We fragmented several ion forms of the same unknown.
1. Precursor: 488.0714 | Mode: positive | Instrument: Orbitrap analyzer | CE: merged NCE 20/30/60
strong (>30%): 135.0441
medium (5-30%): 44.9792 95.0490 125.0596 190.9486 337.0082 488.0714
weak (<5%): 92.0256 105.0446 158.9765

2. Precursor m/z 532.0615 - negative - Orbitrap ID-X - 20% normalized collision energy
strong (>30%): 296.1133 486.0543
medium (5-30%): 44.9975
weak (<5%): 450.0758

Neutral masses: 487.0641 from 488.0714 as [M+H]+, 487.0633 from 532.0615 as [M+HCOO]-.
Candidate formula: C22H19Cl2N5O2S
Interpreted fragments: from the [M+H]+ precursor, 190.9486 C7H5Cl2S+, 135.0441 C8H7O2+, 95.0490 C6H7O+, 44.9792 CHS+
Please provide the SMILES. COc1ccc(C(=O)NCCc2nnc3ccc(SCc4ccc(Cl)cc4Cl)nn23)cc1
